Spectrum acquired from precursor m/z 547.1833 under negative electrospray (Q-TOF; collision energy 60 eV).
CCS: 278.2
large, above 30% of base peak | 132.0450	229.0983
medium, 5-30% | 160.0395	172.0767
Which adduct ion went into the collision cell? [2M-H]-. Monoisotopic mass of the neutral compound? 274.0954. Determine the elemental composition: C14H14N2O4. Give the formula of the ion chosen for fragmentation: C28H27N4O8-. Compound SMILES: Cc1ccc2oc(C(=O)N3CCCC3C(=O)O)cc2n1.
